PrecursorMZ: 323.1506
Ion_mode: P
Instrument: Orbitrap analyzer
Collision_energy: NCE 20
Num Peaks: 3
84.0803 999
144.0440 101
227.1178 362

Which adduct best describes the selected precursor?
[M+H]+
Which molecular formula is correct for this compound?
C18H18N4O2
Resolved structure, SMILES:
c12ccccc1c(C(=O)N1CCCC(Oc3cccnn3)C1)c[nH]2
